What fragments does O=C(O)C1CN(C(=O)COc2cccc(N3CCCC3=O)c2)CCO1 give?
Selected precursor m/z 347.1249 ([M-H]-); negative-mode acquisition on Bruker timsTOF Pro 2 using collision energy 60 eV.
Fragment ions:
m/z  rel_int  Ion
84.0451  4  C4H6NO-
107.0373  6  C6H5NO-
108.0445  6  C6H6NO-
120.0447  8  C7H6NO-
130.0503  19  C5H8NO3-
132.0470  10  C8H6NO-
134.0239  2
134.0617  4  C8H8NO-
146.0614  2  C9H8NO-
158.0630  5  C10H8NO-
176.0725  100  C10H10NO2-
201.1051  4  C12H13N2O-
Collision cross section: 178.2
